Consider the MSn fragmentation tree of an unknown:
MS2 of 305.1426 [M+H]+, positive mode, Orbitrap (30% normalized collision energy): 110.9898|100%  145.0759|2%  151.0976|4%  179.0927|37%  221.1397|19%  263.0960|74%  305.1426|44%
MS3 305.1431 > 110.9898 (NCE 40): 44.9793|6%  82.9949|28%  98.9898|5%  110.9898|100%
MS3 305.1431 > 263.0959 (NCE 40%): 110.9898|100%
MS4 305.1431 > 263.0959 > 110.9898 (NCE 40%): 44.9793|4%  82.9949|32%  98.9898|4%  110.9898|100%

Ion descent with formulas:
C15H21N4OS+ -(C10H18N4)-> C5H3OS+
C15H21N4OS+ -(C3H6)-> C12H15N4OS+ -(C7H12N4)-> C5H3OS+
Which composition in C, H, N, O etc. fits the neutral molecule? C15H20N4OS. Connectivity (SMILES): CC(C)n1cnnc1C1CCN(C(=O)c2cccs2)CC1. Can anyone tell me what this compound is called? 4-[4-(PROPAN-2-YL)-4H-1,2,4-TRIAZOL-3-YL]-1-(THIOPHENE-2-CARBONYL)PIPERIDINE.
